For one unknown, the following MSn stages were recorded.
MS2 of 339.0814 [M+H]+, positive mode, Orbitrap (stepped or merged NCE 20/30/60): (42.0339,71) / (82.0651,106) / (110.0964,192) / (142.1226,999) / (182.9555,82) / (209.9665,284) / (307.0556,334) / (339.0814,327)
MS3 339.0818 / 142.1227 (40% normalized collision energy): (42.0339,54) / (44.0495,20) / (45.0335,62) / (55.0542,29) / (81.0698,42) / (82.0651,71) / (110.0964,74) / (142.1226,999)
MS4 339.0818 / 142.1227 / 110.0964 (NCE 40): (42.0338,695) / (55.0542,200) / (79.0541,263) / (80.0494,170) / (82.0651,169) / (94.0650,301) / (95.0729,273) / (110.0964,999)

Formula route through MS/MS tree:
C14H20BrN4O+, minus C6H4BrN3 gives C8H16NO+, minus CH4O gives C7H12N+
Deduce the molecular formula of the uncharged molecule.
C14H19BrN4O
Annotation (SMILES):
COCC1(CNc2ncc(Br)cc2C#N)CCNCC1
